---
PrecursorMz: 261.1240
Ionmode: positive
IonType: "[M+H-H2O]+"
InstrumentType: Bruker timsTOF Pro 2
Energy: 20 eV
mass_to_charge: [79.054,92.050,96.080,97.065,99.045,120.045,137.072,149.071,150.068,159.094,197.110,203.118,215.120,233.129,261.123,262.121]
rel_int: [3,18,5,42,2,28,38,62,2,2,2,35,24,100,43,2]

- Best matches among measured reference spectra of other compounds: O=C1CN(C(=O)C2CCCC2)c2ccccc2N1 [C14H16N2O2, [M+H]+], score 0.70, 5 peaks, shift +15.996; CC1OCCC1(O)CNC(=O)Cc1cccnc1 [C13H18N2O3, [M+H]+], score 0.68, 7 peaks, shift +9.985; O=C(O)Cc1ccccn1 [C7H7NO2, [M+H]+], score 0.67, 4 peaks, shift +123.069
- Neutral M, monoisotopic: 278.1267
- State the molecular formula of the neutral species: C14H18N2O4
- Which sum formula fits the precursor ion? C14H17N2O3+
- Does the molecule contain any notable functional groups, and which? carboxylic acid, amide, pyridine
- In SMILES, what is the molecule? Cc1cccc(C(=O)NCC2(C(=O)O)CCOCC2)n1
